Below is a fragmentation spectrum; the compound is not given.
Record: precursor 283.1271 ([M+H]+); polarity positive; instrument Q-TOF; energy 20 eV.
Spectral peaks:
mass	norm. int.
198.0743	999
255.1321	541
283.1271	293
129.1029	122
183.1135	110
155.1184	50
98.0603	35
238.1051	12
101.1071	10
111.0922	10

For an [M+H]+ ion, the uncharged species has mass 283.1271 - 1.0073 = 282.1198 Da.
Accurate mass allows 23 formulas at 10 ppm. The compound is C11H17F3N2O3 (+2.5 ppm, 3 rings plus double bonds).
Explaining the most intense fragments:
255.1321 C10H18F3N2O2+, loss of carbon monoxide (CO)
198.0743 C7H11F3NO2+, loss of C4H7NO
155.1184 C8H15N2O+, loss of C3H3F3O2
129.1029 C6H13N2O+, loss of C5H5F3O2
98.0603 C5H8NO+, loss of C6H10F3NO2
Answer: C11H17F3N2O3, CCC1C(=O)NCCN1C(=O)CCOCC(F)(F)F
